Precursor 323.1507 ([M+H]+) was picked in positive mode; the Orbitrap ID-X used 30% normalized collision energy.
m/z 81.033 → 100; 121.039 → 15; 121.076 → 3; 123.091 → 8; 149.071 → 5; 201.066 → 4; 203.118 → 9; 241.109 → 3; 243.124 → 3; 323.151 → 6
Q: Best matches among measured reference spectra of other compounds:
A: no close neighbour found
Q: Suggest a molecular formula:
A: C18H18N4O2
Q: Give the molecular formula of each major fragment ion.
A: 201.066 C11H9N2O2+, 149.071 C8H9N2O+, 123.091 C7H11N2+, 121.076 C7H9N2+, 121.039 C6H5N2O+, 81.033 C5H5O+
Q: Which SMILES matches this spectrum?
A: Cn1nc2c(c1C(=O)N(Cc1ccco1)c1ccccn1)CCC2
